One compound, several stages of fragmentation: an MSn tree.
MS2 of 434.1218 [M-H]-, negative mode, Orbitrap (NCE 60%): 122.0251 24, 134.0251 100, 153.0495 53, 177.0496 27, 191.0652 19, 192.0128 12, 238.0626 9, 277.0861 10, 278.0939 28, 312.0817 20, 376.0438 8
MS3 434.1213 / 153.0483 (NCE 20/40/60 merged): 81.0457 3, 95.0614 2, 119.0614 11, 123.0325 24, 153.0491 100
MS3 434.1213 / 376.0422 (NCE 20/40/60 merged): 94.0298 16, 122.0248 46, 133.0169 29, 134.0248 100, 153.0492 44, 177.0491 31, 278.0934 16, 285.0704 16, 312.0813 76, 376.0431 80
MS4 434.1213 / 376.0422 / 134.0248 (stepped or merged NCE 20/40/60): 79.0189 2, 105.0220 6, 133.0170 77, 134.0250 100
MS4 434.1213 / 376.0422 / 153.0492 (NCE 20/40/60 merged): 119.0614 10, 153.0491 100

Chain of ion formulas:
C20H24N3O4S2-, minus C4H10 gives C16H14N3O4S2-
1. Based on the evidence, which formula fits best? C20H25N3O4S2
2. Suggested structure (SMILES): C(C)Oc1ccc(OCC)cc1NS(=O)(=O)c1c(C)sc(C)c1-c1cc(C)[nH]n1
3. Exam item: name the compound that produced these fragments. N-(2,5-diethoxyphenyl)-2,5-dimethyl-4-(3-methyl-1H-pyrazol-5-yl)thiophene-3-sulfonamide
